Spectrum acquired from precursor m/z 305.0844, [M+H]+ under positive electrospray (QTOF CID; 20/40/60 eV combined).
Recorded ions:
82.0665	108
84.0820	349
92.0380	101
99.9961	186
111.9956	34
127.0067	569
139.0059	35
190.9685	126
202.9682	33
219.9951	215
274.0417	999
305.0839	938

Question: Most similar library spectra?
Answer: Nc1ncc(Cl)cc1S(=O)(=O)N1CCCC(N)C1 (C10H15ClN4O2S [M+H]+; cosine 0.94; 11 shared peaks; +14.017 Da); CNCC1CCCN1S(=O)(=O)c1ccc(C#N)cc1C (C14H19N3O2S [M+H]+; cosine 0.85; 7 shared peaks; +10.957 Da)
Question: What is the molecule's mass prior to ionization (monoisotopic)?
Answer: 304.0761
Question: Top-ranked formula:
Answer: C11H17ClN4O2S
Question: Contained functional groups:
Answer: secondary amine, sulfonamide, pyridine, piperidine, aryl chloride
Question: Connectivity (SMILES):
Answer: CNC1CCCN(S(=O)(=O)c2cc(Cl)cnc2N)C1
